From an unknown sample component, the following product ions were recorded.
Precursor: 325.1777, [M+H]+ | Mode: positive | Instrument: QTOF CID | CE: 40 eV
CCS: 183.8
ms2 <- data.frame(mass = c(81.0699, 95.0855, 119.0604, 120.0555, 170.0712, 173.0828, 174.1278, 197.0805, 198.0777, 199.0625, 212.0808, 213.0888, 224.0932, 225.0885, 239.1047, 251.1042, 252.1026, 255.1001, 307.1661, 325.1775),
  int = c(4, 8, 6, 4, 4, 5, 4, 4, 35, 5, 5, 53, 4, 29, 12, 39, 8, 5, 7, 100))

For [M+H]+ the neutral molecule weighs 325.1777 - 1.0073 = 324.1704.
Of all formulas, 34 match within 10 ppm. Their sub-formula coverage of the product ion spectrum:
C17H20N6O +1.7 ppm, 100%
C15H25N4O2P -3.4 ppm, 94%
C16H25ClN4O -3.9 ppm, 92%
Fragment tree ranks C17H20N6O first (+1.7 ppm, RDBE 11).
Fragment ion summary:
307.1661 C17H19N6+, loss of water (H2O)
251.1042 C13H11N6+, loss of C4H10O
239.1047 C12H11N6+, loss of C5H10O
225.0885 C11H9N6+, loss of C6H12O
213.0888 C10H9N6+, loss of C7H12O
198.0777 C10H8N5+, loss of C7H13NO
95.0855 C7H11+, loss of C10H10N6O
Solution: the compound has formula C17H20N6O and SMILES CC1(C)CCC(CNc2ccc3nnc(-c4cccnc4)n3n2)O1.
